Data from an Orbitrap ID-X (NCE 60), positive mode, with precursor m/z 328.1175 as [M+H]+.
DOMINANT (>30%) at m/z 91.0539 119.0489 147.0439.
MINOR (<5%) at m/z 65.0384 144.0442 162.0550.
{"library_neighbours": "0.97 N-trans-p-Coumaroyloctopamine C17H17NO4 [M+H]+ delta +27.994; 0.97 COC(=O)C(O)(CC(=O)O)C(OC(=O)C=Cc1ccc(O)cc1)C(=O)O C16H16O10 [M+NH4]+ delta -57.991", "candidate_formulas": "C16H19F2NO2S (-0.7 ppm), C10H18F5NO5 (-0.9 ppm), C18H17NO5 (-1.4 ppm); 27 CHNOPSFCl formulas within 5 ppm", "formula": "C18H17NO5"}
